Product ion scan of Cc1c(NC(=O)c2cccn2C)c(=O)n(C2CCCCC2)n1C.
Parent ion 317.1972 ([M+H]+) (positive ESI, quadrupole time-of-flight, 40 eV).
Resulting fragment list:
#M/Z;rel_int;ion
80.050;3;C5H6N+
82.066;8;C5H8N+
108.045;100;C6H6NO+
126.067;2;C5H8N3O+
154.062;6;C6H8N3O2+
217.109;11;C11H13N4O+
CCS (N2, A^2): 179.3
